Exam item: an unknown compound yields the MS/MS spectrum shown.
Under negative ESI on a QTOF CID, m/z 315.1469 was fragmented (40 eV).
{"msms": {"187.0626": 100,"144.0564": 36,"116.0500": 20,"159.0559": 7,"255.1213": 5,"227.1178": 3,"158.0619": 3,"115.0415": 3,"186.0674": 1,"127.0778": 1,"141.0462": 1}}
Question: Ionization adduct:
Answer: [M-H]-
Question: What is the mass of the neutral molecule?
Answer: 316.1535
Question: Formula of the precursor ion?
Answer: C16H19N4O3-
Question: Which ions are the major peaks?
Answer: 187.0626 C9H7N4O-, 158.0619 C10H8NO-, 144.0564 C8H6N3-
Question: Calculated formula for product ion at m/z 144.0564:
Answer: C8H6N3-
Question: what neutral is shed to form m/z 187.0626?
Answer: C7H12O2
Question: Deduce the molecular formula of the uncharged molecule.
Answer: C16H20N4O3
Question: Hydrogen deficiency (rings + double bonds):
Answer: 9
Question: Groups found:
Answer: carboxylic acid; amide; benzene ring
Question: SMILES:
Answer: CC(C)C(C)(CC(=O)O)NC(=O)c1ccc(-n2ccnn2)cc1
